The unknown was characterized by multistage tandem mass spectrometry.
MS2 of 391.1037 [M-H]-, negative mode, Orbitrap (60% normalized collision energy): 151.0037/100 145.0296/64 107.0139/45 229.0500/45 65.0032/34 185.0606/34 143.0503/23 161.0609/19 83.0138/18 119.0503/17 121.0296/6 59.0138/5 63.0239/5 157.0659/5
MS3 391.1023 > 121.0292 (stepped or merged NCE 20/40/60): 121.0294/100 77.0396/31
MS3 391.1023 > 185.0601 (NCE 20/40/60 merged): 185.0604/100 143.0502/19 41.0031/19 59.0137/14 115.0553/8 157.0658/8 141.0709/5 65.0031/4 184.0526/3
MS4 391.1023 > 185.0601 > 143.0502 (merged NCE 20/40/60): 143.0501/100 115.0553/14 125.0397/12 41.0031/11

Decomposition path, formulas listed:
C19H19O9- -(C12H14O7)-> C7H5O2-
C19H19O9- -(C7H10O7)-> C12H9O2- -(C2H2O)-> C10H7O-
1. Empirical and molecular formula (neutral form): C19H20O9
2. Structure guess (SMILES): C1(CO)OC(Oc2cc(O)cc(O)c2C(=O)c2ccccc2)C(O)C(O)C1O
3. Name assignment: garcimangosone D
